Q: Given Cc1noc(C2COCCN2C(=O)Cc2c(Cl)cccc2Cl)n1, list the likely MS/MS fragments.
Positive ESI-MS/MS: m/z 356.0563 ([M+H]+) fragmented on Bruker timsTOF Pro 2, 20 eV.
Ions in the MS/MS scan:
ABUNDANT (> 30 %): 86.061, 158.978, 170.094, 272.024
LESS ABUNDANT (5–30 %): 186.973, 356.057
